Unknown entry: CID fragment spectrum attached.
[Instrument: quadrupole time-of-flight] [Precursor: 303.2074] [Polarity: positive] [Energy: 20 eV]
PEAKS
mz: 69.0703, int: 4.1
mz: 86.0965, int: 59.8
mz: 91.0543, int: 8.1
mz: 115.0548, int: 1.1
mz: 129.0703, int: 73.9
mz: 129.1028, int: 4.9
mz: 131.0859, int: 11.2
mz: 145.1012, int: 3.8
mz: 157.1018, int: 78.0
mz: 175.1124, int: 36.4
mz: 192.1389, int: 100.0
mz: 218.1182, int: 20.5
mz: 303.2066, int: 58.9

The [M+H]+ assignment implies a neutral mass of 303.2074 - 1.0073 = 302.2001 Da.
We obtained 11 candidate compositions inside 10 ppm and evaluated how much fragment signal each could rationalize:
C11H26N8S 0.0 ppm, 23%
C18H26N2O2 +2.3 ppm, 100%
C8H24F2N8O2 +3.6 ppm, 63%
C13H27ClN6 +5.1 ppm, 50%
C11H23FN8O +7.4 ppm, 73%
The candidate C18H26N2O2 wins on explained fragment intensity; error +2.3 ppm, RDBE 7.
Consistent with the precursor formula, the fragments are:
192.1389 C12H18NO+, loss of C6H9NO
175.1124 C12H15O+, loss of C6H12N2O
157.1018 C12H13+, loss of C6H14N2O2
129.0703 C10H9+, loss of C8H18N2O2
86.0965 C5H12N+, loss of C13H15NO2
Assign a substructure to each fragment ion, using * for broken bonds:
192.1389 *NCC1(c2ccccc2)CCOCC1
175.1124 *CC1(c2ccccc2)CCOCC1
86.0965 *NCC1CCC1
Answer: 3-(cyclobutylmethyl)-1-[(4-phenyloxan-4-yl)methyl]urea; C18H26N2O2; O=C(NCC1CCC1)NCC1(c2ccccc2)CCOCC1
